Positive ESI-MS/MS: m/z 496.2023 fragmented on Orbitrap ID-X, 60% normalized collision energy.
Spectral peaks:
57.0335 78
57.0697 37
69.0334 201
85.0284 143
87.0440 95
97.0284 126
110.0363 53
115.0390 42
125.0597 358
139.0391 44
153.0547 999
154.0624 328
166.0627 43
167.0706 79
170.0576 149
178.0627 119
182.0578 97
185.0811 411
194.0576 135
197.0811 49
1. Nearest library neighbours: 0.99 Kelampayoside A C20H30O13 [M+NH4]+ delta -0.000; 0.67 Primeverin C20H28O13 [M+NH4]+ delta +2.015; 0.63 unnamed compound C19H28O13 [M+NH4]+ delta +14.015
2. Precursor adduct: [M+NH4]+
3. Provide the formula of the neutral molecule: C20H30O13
4. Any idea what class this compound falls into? Organic oxygen compounds > Organooxygen compounds > Carbohydrates and carbohydrate conjugates
5. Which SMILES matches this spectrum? COc1cc(OC2OC(COC3OCC(O)C(O)C3O)C(O)C(O)C2O)cc(OC)c1OC
